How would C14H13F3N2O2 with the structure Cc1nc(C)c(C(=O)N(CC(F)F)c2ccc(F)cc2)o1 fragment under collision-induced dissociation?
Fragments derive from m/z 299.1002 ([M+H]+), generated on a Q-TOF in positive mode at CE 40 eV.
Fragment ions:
97.053 54
122.041 54
135.049 28
148.056 100
149.051 24
168.063 54
174.054 25
175.043 39
192.069 39
206.086 29
212.069 26
299.101 35
